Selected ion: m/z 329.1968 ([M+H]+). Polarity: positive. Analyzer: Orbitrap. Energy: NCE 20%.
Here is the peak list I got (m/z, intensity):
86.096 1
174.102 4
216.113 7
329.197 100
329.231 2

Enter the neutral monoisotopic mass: 328.1899
Which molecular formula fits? C18H24N4O2
Key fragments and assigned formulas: 216.113 C12H14N3O+; 174.102 C10H12N3+
Anyone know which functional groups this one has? amide; nitrile; pyridine; piperidine; morpholine
Structure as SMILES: Cc1cc(C)c(C#N)c(N2CCOC(C(=O)N3CCCCC3)C2)n1
Identity: 4,6-dimethyl-2-[2-(piperidine-1-carbonyl)morpholin-4-yl]pyridine-3-carbonitrile
